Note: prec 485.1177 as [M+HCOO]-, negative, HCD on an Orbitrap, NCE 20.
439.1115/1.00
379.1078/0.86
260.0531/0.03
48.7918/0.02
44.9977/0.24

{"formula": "C18H24N4O5S2", "precursor_ion": "C19H25N4O7S2-", "fragments": "439.1115 C18H23N4O5S2-; 379.1078 C16H19N4O5S-", "smiles": "CCn1cc(C(=O)Nc2cc(OC)cc(OC)c2)c(S(=O)(=O)N2CCSCC2)n1", "name": "N-(3,5-DIMETHOXYPHENYL)-1-ETHYL-3-(THIOMORPHOLINE-4-SULFONYL)-1H-PYRAZOLE-4-CARBOXAMIDE"}
